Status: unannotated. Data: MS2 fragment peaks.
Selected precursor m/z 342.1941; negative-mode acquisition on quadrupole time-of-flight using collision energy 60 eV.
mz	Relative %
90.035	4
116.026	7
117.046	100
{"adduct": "[M-H]-", "formula": "C18H25N5O2", "groups": "amide, tertiary amine, benzene ring, pyrrolidine, pyrazole", "smiles": "CN(C)C(=O)C1CCCN1CCCNC(=O)c1n[nH]c2ccccc12"}
